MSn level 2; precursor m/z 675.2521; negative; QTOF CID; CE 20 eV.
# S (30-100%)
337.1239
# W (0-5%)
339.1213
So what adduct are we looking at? [2M-H]-
What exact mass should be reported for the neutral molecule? 338.1300
What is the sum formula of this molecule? C16H22N2O4S
Formula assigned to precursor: C32H43N4O8S2-
